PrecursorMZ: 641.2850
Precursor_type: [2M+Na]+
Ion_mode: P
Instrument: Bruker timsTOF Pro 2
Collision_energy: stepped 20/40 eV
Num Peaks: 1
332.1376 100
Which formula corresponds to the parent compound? C18H19N3O2
Determine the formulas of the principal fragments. 332.1376 C18H19N3NaO2+
